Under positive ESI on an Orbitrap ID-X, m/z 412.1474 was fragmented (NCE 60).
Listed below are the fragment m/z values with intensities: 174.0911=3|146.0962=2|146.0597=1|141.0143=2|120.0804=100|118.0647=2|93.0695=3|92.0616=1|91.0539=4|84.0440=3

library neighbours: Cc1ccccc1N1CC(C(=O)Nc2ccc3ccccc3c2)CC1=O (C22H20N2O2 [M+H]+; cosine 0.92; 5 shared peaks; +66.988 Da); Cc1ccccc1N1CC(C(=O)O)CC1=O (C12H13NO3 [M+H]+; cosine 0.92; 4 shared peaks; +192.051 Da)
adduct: [M+H]+
formula: C22H19F2N3O3
smiles: C1(=O)CC(C(=O)NCc2cc(-c3ccc(F)cc3F)on2)CN1c1ccc(C)cc1
